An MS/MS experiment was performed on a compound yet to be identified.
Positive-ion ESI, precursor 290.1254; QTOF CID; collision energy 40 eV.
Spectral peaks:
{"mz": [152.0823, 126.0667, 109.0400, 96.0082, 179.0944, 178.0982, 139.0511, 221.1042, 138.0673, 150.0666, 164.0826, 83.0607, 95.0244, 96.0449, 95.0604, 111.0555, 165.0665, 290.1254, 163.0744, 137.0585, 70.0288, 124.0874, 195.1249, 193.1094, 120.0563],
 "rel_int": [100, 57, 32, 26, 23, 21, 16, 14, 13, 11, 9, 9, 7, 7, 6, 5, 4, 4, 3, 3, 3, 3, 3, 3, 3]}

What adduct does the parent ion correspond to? [M+H]+
What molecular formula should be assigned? C13H15N5O3
Candidate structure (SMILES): c1(C(=O)N2CCN(c3nccc(OC)n3)CC2)ccon1
